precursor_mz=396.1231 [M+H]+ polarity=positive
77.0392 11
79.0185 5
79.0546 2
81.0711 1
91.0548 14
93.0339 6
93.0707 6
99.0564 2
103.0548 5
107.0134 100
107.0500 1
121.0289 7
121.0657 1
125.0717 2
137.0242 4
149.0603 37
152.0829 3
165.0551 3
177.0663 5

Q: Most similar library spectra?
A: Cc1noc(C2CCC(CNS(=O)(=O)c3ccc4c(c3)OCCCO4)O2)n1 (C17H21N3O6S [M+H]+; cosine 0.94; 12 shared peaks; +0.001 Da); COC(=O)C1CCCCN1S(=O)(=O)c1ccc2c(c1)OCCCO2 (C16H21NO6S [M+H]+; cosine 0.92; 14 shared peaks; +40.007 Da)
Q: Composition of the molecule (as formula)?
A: C17H21N3O6S
Q: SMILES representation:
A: CCc1nnc(C2CN(S(=O)(=O)c3ccc4c(c3)OCCCO4)CCO2)o1
Q: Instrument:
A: Bruker timsTOF Pro 2
Q: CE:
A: 60 eV
Q: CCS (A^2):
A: 189.5
